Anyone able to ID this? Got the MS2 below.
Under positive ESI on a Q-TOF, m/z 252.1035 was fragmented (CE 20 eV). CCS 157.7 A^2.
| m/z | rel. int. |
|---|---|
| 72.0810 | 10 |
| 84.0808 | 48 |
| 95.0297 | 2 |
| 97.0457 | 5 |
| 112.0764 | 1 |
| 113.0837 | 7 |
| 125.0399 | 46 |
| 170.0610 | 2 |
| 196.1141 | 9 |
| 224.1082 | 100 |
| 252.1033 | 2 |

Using [M+H-NH3]+, the arithmetic 252.1035 + 16.0193 gives 268.1228 Da for M.
Neutral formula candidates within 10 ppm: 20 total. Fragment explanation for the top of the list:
C13H17FN2O3 +1.7 ppm, 100%
C7H18FN6O2P +5.5 ppm, 100%
C16H16N2O2 +5.9 ppm, 97%
Tie-break: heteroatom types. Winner C13H17FN2O3 (+1.7 ppm, RDBE 6); runner-up C7H18FN6O2P needs more element kinds.
Candidate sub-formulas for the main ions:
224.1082 C12H15FNO2+, loss of carbon monoxide (CO)
196.1141 C11H15FNO+, loss of C2O2
125.0399 C7H6FO+, loss of C6H9NO2
113.0837 C6H11NO+, loss of C7H4FO2
97.0457 C6H6F+, loss of C7H9NO3
84.0808 C5H10N+, loss of C8H5FO3
72.0810 C4H10N+, loss of C9H5FO3
Possible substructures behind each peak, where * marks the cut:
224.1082 *C(C)(C)CNC(=O)COc1cccc(F)c1
125.0399 *COc1cccc(F)c1
113.0837 *CC(=O)NCC(*)(C)C
97.0457 *c1cccc(F)c1
Candidate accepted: CC(C)(CNC(=O)COc1cccc(F)c1)C(N)=O, C13H17FN2O3.
